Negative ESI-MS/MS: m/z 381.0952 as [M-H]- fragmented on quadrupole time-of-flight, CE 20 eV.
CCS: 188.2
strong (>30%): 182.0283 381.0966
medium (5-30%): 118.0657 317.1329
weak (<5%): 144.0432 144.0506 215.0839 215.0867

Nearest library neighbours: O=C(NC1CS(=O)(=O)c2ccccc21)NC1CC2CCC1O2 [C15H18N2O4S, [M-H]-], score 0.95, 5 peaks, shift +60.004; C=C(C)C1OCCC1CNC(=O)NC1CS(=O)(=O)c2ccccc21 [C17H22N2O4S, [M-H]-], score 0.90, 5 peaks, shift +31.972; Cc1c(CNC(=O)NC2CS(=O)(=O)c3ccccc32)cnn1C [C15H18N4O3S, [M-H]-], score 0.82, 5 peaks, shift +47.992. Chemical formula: C17H22N2O4S2. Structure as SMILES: O=C(NC1CCOC2(CCSC2)C1)NC1CS(=O)(=O)c2ccccc21.
